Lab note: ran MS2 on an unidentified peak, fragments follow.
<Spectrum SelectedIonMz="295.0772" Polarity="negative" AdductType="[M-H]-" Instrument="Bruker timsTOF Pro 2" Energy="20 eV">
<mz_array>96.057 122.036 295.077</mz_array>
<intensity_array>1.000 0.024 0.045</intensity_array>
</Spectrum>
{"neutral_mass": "296.0840", "formula": "C13H14ClFN4O", "smiles": "CC(NC(=O)NCc1cc[nH]n1)c1ccc(Cl)c(F)c1"}
